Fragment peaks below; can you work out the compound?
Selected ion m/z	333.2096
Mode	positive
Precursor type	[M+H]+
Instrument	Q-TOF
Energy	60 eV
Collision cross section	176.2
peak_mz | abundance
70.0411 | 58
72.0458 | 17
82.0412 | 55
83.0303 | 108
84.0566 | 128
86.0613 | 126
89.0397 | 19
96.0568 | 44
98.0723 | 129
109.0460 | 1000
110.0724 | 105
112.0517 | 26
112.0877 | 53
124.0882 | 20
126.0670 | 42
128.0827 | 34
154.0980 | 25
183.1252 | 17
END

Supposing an [M+H]+ ion, M works out to 333.2096 - 1.0073 = 332.2023 Da.
Of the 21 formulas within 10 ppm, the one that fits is C18H25FN4O (+3.3 ppm, RDBE 8).
Reading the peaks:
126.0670 C5H8N3O+, loss of C13H18FN
112.0877 C5H10N3+, loss of C13H16FNO
109.0460 C7H6F+, loss of C11H20N4O; fluorobenzyl
98.0723 C4H8N3+, loss of C14H18FNO
86.0613 C4H8NO+, loss of C14H18FN3
84.0566 C3H6N3+, loss of C15H20FNO
70.0411 C2H4N3+, loss of C16H22FNO
Fragment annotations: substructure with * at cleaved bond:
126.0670 *OC(*)c1nncn1CC
112.0877 *C(*)c1nncn1CC
109.0460 *Cc1cccc(F)c1
98.0723 *c1nncn1CC
Confirmed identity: 2-(4-ethyl-4H-1,2,4-triazol-3-yl)-4-[4-(3-fluorophenyl)butan-2-yl]morpholine, C18H25FN4O, CCn1cnnc1C1CN(C(C)CCc2cccc(F)c2)CCO1
